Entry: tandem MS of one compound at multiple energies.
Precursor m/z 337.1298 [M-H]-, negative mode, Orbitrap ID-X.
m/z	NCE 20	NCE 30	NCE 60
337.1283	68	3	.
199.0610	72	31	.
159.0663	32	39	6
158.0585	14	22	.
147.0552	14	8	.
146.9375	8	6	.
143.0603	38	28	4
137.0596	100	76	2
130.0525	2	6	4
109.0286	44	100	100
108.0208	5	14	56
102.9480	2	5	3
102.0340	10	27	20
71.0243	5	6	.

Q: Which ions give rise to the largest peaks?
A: 199.0610 C10H7N4O-, 159.0663 C8H7N4-, 147.0552 C8H7N2O-, 143.0603 C9H7N2-, 109.0286 C6H5O2-, 102.0340 C7H4N-
Q: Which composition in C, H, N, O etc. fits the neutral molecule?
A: C18H18N4O3
Q: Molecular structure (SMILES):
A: CCOc1ccccc1OCC(=O)NN=C1N=C(N)c2ccccc21
